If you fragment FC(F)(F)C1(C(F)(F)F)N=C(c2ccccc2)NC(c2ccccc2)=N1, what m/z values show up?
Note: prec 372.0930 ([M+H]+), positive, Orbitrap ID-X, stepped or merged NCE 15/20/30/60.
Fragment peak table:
masses: [95.049,104.049,180.049,207.023,227.029,269.051,372.093]
heights: [31,999,29,110,50,104,608]
annotation: [null,"C7H6N+","C9H6F2N2+",null,null,"C10H7F6N2+","C17H12F6N3+"]
